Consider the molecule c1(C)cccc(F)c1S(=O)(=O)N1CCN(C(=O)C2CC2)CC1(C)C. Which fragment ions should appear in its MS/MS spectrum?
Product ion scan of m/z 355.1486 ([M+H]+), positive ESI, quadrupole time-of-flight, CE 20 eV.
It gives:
**S [> 30 %]** 287.123 355.150
**M [5–30 %]** 166.123 243.061
**W [≤ 5 %]** 69.034 284.076
